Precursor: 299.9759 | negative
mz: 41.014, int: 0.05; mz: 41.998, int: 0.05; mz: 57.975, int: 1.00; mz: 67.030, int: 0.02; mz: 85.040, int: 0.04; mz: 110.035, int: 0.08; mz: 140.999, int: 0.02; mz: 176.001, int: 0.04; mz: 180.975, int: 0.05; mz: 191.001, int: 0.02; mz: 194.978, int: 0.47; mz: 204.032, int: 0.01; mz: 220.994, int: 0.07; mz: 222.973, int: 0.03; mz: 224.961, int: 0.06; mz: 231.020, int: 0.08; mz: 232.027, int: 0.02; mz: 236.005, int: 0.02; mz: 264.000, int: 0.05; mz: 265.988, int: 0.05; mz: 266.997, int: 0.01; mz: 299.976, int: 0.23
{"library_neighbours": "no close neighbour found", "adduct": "[M-H]-", "candidate_formulas": "C12H10Cl2NO2P (+1.8 ppm), C8H9ClFNO6S (+2.9 ppm), C11H9Cl2N3OS (-3.9 ppm), C8H3F4NO7 (-4.6 ppm); 28 CHNOPSFCl formulas within 5 ppm", "formula": "C11H9Cl2N3OS", "fragments": "264.000 C11H7ClN3OS-; 110.035 C4H4N3O-; 41.998 CNO-", "rdbe": "8", "smiles": "Cc1n[nH]c(SCc2ccc(Cl)cc2Cl)nc1=O", "instrument": "Orbitrap ID-X", "collision_energy": "NCE 30"}
